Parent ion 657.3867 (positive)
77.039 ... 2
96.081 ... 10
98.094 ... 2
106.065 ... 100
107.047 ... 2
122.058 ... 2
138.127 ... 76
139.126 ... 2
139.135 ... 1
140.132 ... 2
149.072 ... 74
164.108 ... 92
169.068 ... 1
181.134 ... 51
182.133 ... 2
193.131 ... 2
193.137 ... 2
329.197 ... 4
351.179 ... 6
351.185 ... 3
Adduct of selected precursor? [2M+H]+. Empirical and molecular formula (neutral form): C18H24N4O2. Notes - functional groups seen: amide, urea, benzene ring. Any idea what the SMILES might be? C(NC(=O)c1cc(C)n(C(C)C)c1C)c1ccc(NC(N)=O)cc1. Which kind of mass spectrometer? Bruker timsTOF Pro 2. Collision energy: 60 eV. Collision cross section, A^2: 262.7.
